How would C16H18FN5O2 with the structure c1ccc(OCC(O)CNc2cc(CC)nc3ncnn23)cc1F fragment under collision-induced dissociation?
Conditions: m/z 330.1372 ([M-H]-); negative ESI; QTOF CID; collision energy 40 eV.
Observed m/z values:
111.0251 100 <C6H4FO-> | 188.0940 32 <C9H10N5-> | 161.0840 8 | 147.0682 4 <C7H7N4-> | 91.0189 4 <C6H3O-> | 120.0568 3 | 162.0779 3 <C7H8N5-> | 218.1038 2 <C10H12N5O->
